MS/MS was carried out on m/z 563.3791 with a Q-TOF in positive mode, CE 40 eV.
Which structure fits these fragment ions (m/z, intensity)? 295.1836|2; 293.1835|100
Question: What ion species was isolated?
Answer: [2M+Na]+
Question: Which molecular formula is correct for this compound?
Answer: C14H26N2O3
Question: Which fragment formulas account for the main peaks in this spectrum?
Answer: 293.1835 C14H26N2NaO3+
